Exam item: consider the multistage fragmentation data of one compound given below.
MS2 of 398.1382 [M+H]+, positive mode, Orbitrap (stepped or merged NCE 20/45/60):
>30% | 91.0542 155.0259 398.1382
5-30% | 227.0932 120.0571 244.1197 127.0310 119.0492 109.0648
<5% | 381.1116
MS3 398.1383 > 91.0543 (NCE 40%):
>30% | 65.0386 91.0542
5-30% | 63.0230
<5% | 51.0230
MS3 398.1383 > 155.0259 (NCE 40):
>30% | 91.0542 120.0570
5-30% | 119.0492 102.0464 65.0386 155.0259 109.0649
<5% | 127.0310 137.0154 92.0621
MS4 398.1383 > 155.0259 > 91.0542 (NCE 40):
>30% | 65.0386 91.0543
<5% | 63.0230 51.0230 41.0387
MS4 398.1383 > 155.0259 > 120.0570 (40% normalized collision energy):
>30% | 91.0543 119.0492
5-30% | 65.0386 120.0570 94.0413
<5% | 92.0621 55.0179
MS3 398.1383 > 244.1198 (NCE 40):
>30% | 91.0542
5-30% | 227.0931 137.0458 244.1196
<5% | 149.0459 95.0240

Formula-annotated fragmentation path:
C20H21ClN5O2+ -(C13H14ClN5O2)-> C7H7+
C20H21ClN5O2+ -(C12H13N5O)-> C8H8ClO+ -(CHClO)-> C7H7+
C20H21ClN5O2+ -(C12H13N5O)-> C8H8ClO+ -(Cl)-> C8H8O+
C20H21ClN5O2+ -(C8H7ClO)-> C12H14N5O+
Deduce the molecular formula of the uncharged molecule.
C20H20ClN5O2
Identify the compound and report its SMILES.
NC(=O)c1cnc(NCCc2ccc(O)c(Cl)c2)nc1NCc1ccccc1
